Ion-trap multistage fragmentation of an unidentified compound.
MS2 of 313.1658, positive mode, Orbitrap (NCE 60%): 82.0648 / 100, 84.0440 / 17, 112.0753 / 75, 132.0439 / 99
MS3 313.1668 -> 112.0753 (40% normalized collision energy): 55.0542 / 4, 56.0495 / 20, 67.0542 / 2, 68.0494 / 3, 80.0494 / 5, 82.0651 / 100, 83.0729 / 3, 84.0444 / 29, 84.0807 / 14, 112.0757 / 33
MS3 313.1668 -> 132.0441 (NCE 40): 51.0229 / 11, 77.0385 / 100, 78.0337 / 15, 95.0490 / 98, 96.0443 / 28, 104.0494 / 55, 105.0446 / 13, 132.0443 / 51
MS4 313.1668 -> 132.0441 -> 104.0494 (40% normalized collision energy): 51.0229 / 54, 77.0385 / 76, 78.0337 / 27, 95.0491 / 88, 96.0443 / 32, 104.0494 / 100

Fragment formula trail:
C17H21N4O2+ -(C11H11N3O)-> C6H10NO+
C17H21N4O2+ -(C9H15N3O)-> C8H6NO+ -(CO)-> C7H6N+
1. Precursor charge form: [M+H]+
2. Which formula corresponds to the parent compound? C17H20N4O2
3. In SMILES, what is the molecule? O=C(Nc1cccc(Cn2cccn2)c1)N1C2CCC1COC2
